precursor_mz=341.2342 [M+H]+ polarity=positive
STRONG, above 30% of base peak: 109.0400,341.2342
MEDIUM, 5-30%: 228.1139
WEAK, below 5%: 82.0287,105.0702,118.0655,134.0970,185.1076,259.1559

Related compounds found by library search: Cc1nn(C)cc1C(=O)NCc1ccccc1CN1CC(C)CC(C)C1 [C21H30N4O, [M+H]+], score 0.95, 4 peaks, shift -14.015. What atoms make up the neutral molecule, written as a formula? C20H28N4O. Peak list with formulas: 228.1139 C13H14N3O+; 109.0400 C5H5N2O+. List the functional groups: amide, tertiary amine, benzene ring, pyrazole. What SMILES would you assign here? CN(Cc1ccccc1CNC(=O)c1cnn(C)c1)C1CCCCC1. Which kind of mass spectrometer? Bruker timsTOF Pro 2. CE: stepped 20/40/60 eV. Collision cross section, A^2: 185.7.
